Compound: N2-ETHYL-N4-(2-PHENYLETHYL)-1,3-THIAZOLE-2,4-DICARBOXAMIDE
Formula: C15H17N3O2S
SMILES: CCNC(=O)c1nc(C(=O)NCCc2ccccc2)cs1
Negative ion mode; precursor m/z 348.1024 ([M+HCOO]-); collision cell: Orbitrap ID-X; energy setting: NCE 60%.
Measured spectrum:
- 5–30 %: 50.0030 [C3N-] / 83.9907 [C3H2NS-]
- > 30 %: 44.9976
